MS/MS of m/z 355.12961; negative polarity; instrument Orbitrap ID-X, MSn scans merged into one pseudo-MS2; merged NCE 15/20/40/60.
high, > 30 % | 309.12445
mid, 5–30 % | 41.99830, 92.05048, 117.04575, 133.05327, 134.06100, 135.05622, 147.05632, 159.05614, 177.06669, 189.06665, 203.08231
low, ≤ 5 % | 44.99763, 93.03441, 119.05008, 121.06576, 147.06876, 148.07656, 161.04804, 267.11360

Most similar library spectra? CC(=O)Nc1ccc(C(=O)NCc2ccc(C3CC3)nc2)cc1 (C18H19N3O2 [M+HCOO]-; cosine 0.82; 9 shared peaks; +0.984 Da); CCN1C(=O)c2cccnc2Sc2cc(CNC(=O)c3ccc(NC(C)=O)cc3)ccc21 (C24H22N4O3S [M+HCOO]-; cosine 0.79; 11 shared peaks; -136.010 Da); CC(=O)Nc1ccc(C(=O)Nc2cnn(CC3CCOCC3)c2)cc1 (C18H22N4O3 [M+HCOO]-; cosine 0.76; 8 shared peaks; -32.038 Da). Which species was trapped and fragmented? [M+HCOO]-. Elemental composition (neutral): C18H18N2O3. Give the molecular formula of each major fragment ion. 309.12445 C18H17N2O3-, 189.06665 C10H9N2O2-, 177.06669 C9H9N2O2-, 159.05614 C9H7N2O-, 147.05632 C8H7N2O-, 134.06100 C8H8NO-, 133.05327 C8H7NO-, 92.05048 C6H6N-. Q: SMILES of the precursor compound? CC(=O)Nc1ccc(C(=O)NCC2COc3ccccc32)cc1.
